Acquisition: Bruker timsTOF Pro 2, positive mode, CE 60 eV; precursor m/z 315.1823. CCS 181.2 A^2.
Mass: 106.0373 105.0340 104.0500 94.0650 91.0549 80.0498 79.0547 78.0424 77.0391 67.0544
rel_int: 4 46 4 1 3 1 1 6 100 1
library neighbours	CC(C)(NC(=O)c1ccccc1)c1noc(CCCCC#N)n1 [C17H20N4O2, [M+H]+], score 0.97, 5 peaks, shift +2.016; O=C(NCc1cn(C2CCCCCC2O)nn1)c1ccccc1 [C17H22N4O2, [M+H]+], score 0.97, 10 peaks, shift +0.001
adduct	[M+H]+
neutral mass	314.1743
candidate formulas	C12H25F3N4S (-0.6 ppm), C9H24ClFN8O (+1.5 ppm), C17H22N4O2 (+2.4 ppm), C14H26ClF3N2 (+4.3 ppm); 28 CHNOPSFCl formulas within 10 ppm
formula	C17H22N4O2
diagnostic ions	105.0340 = benzoyl, 77.0391 = phenyl
rdbe	9
groups	amide; benzene ring
smiles	CCOC(Cn1cc(CNC(=O)c2ccccc2)nn1)C1CC1
name	N-{[1-(2-cyclopropyl-2-ethoxyethyl)-1H-1,2,3-triazol-4-yl]methyl}benzamide
